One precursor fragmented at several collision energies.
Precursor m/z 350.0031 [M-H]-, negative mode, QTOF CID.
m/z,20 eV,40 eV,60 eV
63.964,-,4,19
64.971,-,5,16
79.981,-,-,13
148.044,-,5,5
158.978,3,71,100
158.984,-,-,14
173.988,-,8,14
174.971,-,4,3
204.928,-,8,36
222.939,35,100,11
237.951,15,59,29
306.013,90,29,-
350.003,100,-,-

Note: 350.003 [C13H14Cl2NO4S-] is the top peak at low CE, replaced by 158.978 [C7H5Cl2-] once the energy is high.
FRAGMENTS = 306.013 C12H14Cl2NO2S-; 237.951 C7H6Cl2NO2S-; 222.939 C7H5Cl2O2S-; 204.928 C7H3Cl2OS-; 158.978 C7H5Cl2-; 79.981 H2NO2S-; 64.971 HO2S-; 63.964 O2S-
FORMULA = C13H15Cl2NO4S
SMILES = C1CN(S(=O)(=O)c2cc(Cl)c(Cl)cc2C)CCC1C(=O)O
